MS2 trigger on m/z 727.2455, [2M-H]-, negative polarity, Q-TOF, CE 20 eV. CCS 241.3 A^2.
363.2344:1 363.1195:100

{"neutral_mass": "364.1259", "formula": "C16H15F3N6O"}
